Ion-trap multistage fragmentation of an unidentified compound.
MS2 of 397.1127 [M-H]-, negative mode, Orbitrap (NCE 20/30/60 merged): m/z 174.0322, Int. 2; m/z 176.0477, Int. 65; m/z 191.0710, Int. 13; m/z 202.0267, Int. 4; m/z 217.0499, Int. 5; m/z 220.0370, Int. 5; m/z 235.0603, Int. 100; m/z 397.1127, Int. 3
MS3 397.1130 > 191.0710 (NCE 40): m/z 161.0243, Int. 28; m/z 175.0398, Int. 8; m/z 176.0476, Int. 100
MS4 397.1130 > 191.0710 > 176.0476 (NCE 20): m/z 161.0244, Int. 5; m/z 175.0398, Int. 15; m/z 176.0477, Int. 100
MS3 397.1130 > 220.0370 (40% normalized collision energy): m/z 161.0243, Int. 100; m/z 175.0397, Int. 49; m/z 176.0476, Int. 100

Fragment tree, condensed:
C18H21O10- -(C7H10O7)-> C11H11O3- -(CH3)-> C10H8O3-
C18H21O10- -(C7H13O5)-> C11H8O5-
1. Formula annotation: C18H22O10
2. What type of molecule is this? Organooxygen compounds / Carbohydrates and carbohydrate conjugates
3. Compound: 5-Benzofuranpropanoic acid, 4-(beta-D-glucopyranosyloxy)-6-methoxy-
4. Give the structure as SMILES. C(CC(=O)O)c1c(OC)cc2occc2c1OC1OC(CO)C(O)C(O)C1O
